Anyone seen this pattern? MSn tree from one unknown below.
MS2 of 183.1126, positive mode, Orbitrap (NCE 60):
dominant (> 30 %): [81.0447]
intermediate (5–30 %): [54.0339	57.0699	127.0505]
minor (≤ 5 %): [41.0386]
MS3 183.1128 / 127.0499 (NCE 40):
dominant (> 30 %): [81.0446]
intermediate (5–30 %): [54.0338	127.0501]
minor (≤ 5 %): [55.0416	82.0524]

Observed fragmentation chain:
C9H15N2O2+, minus C4H8 gives C5H7N2O2+
What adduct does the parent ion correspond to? [M+H]+. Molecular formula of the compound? C9H14N2O2. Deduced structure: CC(C)(C)n1cc(CC(=O)O)cn1.
